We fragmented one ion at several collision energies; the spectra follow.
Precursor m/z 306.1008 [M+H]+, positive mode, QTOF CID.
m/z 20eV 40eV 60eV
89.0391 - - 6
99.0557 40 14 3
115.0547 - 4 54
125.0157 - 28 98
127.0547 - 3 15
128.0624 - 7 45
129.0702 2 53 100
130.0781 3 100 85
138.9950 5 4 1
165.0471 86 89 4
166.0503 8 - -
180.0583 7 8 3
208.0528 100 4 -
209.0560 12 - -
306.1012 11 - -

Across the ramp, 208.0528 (C11H11ClNO+) is the base peak at the low end and 129.0702 (C10H9+) at the high end.
Annotated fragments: 208.0528 C11H11ClNO+; 165.0471 C10H10Cl+; 130.0781 C10H10+; 129.0702 C10H9+; 128.0624 C10H8+; 127.0547 C10H7+; 125.0157 C7H6Cl+; 115.0547 C9H7+
So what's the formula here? C15H16ClN3O2
Which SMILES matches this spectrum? Clc1cccc(C2CCCN2C(=O)NCc2ccon2)c1
Which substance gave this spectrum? 2-(3-chlorophenyl)-N-[(1,2-oxazol-3-yl)methyl]pyrrolidine-1-carboxamide
